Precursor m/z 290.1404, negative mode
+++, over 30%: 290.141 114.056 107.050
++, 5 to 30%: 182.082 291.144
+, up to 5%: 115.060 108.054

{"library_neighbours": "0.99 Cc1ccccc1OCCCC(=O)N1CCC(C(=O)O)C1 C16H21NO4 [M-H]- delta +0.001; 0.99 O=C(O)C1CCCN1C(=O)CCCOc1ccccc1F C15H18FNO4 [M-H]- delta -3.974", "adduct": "[M-H]-", "formula": "C16H21NO4", "smiles": "Cc1cccc(OCCCC(=O)N2CCC(C(=O)O)C2)c1", "name": "1-[4-(3-methylphenoxy)butanoyl]pyrrolidine-3-carboxylic acid", "instrument": "Bruker timsTOF Pro 2", "collision_energy": "20 eV", "ccs": "171.1"}
